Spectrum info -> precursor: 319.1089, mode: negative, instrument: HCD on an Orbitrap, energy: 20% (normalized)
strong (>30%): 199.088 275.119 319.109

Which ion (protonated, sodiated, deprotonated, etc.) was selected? [M-H]-
Composition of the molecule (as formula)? C19H16N2O3
PRECURSOR_FORMULA: C19H15N2O3-
MS2 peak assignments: 275.119 C18H15N2O-, 199.088 C12H11N2O-
Neutral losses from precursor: CO2 (carbon dioxide) to 275.119
Ring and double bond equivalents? 13
Any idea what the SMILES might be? Cc1nc(=O)c(-c2ccccc2)c(C)n1-c1cccc(C(=O)O)c1
